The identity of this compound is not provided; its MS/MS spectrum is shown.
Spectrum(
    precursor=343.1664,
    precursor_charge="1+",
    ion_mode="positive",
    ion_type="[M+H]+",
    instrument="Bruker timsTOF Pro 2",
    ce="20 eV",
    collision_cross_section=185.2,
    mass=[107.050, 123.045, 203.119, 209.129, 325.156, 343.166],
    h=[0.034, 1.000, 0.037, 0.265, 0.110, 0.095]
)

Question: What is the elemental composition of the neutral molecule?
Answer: C19H22N2O4
Question: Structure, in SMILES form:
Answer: Cc1cc(C(=O)N2CCN(C(=O)Cc3ccccc3O)CC2)c(C)o1
